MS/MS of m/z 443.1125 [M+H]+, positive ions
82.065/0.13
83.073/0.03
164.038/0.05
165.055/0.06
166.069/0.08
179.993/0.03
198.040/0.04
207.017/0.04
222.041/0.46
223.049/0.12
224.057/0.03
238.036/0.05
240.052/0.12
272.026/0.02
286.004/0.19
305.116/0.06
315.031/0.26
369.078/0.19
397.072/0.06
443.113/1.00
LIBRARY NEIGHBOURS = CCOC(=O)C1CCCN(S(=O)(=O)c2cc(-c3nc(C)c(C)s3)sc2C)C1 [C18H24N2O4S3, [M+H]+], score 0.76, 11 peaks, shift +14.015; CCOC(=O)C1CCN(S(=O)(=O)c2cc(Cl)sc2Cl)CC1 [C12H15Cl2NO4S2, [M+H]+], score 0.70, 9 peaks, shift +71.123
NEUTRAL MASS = 442.1055
FORMULA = C19H26N2O4S3
GROUPS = ester; sulfonamide; piperidine; thiophene; thiazole
SMILES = c1sc(S(=O)(=O)N2CCC(C(=O)OCC)CC2)cc1-c1nc(C(C)(C)C)cs1
NAME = ETHYL 1-{[4-(4-TERT-BUTYL-1,3-THIAZOL-2-YL)THIOPHEN-2-YL]SULFONYL}PIPERIDINE-4-CARBOXYLATE
INSTRUMENT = Orbitrap ID-X
COLLISION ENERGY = stepped or merged NCE 20/45/60
